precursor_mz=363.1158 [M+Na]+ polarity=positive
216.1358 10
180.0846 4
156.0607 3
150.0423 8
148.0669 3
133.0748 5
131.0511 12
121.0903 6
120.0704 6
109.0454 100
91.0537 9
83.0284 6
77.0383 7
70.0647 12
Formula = C16H21FN2O3S
Fragments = 180.0846 C10H14NS+, 109.0454 C7H6F+, 91.0537 C7H7+, 77.0383 C6H5+, 70.0647 C4H8N+
Diagnostic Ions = 109.0454 = fluorobenzyl; 91.0537 = benzyl/tropylium; 77.0383 = phenyl
Smiles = CCCCN(Cc1ccccc1F)S(=O)(=O)Cc1cc(C)on1
Name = N-butyl-N-[(2-fluorophenyl)methyl]-1-(5-methyl-1,2-oxazol-3-yl)methanesulfonamide
Instrument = Bruker timsTOF Pro 2
Collision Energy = 60 eV
Ccs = 184.3
